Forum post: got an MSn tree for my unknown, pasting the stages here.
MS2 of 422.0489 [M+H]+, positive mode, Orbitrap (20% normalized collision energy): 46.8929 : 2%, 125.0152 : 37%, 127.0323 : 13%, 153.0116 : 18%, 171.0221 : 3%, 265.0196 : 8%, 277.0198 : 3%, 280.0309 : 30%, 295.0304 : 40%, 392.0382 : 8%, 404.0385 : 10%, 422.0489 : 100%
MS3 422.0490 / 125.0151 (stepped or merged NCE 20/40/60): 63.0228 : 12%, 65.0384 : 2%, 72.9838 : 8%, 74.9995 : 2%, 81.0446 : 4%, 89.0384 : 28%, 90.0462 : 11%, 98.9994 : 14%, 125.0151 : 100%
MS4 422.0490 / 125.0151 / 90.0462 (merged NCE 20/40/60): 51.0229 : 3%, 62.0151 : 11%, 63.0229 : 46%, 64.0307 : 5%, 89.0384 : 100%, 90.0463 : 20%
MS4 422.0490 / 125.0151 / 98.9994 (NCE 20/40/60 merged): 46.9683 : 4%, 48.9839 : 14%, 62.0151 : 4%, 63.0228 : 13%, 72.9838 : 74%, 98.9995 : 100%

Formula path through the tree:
C19H18Cl2N3O2S+, minus C12H12ClN3O2S gives C7H6Cl+, minus Cl gives C7H6+
C19H18Cl2N3O2S+, minus C12H12ClN3O2S gives C7H6Cl+, minus C2H2 gives C5H4Cl+
{"formula": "C19H17Cl2N3O2S", "smiles": "O=C(CSc1ncc(CO)n1Cc1ccc(Cl)cc1)Nc1cccc(Cl)c1"}
